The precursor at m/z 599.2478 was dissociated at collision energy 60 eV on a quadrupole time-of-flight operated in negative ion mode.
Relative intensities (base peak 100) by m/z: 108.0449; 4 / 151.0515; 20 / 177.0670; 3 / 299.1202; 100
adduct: [2M-H]-
neutral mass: 300.1274
formula: C17H17FN2O2
rdbe: 10
smiles: Cc1cc(=O)c(C(=O)NC2CCCc3cc(F)ccc32)c[nH]1
